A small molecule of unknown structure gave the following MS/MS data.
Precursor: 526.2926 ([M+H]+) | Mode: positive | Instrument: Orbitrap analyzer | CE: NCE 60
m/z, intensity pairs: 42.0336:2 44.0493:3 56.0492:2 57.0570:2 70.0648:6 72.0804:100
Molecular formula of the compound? C30H35N7O2
Molecular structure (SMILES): C=CC(=O)Nc1cc(Nc2nccc(-c3cn(C4CC4)c4ccccc34)n2)c(OC)cc1N(C)CCN(C)C
Name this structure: Almonertinib
